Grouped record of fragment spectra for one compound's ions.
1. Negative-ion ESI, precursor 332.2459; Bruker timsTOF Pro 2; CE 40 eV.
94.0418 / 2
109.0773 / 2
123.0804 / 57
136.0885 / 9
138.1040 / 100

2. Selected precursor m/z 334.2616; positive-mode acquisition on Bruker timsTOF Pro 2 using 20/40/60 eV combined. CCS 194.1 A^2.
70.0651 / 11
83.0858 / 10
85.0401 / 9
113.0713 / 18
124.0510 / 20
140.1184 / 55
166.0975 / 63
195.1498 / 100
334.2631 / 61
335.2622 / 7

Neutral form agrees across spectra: 333.2532 from 332.2459 as [M-H]-; 333.2543 from 334.2616 as [M+H]+.
- Suggest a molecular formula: C18H31N5O
- Major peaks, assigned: from the [M-H]- precursor, 138.1040 C7H12N3-; 136.0885 C7H10N3-
- In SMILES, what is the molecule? CCCc1cc(NC(=O)NC2CCN(CC3CCCC3)C2)n(C)n1
